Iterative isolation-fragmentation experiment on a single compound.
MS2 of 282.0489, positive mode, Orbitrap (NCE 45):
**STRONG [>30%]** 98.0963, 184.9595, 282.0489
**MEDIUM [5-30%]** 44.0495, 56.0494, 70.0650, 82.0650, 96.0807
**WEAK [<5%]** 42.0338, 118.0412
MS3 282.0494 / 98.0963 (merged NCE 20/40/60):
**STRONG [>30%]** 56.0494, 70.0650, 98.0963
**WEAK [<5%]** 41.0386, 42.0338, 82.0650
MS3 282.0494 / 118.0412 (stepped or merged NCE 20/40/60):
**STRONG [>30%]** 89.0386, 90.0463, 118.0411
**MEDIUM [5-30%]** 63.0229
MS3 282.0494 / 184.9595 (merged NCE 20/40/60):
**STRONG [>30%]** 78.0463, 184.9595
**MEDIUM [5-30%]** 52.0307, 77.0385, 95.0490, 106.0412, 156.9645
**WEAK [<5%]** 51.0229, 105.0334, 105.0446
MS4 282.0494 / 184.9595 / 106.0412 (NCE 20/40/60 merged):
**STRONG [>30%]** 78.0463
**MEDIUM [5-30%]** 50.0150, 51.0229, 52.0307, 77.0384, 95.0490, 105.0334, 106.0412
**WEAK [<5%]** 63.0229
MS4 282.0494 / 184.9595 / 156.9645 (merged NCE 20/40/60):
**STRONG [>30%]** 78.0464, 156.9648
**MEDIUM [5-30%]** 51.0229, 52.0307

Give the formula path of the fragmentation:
C13H17BrNO+, minus C7H5BrO gives C6H12N+
C13H17BrNO+, minus C5H11BrN gives C8H6O+
C13H17BrNO+, minus C6H11N gives C7H6BrO+, minus Br gives C7H6O+
C13H17BrNO+, minus C6H11N gives C7H6BrO+, minus CO gives C6H6Br+
Q: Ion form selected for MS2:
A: [M+H]+
Q: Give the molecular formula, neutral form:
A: C13H16BrNO
Q: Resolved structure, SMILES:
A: Brc1ccc2c(c1)CCC1(CCNCC1)O2
